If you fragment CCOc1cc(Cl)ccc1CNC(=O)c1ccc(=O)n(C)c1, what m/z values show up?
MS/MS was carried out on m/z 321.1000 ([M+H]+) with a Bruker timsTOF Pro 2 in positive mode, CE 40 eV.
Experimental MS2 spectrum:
m/z 109.0526, I 90.0 | m/z 136.0396, I 29.1, ion C7H6NO2+ | m/z 141.0108, I 27.4, ion C7H6ClO+ | m/z 153.0666, I 28.5, ion C7H9N2O2+ | m/z 156.0216, I 100.0, ion C7H7ClNO+ | m/z 165.0664, I 35.6, ion C8H9N2O2+ | m/z 169.0420, I 32.3, ion C9H10ClO+
Ion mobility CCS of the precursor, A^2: 184.2
